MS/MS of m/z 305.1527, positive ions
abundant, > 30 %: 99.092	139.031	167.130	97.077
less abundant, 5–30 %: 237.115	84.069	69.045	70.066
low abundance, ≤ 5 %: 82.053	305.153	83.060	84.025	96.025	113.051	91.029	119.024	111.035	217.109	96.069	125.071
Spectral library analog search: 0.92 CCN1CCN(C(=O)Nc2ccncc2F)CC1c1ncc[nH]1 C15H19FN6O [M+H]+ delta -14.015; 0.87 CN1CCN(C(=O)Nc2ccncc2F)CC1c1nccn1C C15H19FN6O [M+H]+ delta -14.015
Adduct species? [M+H]+
Deduce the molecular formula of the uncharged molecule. C14H17FN6O
Top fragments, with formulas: 237.115 C11H14FN4O+, 139.031 C6H4FN2O+, 99.092 C5H11N2+, 97.077 C5H9N2+, 84.069 C4H8N2+, 82.053 C4H6N2+, 70.066 C4H8N+, 69.045 C3H5N2+
Which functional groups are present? tertiary amine, urea, pyridine, piperazine, imidazole, aryl fluoride
Predicted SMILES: CN1CCN(C(=O)Nc2ccncc2F)CC1c1ncc[nH]1
Substance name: N-(3-fluoropyridin-4-yl)-3-(1H-imidazol-2-yl)-4-methylpiperazine-1-carboxamide
Instrument: Bruker timsTOF Pro 2
CE: stepped 20/40/60 eV
Collision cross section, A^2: 255.7
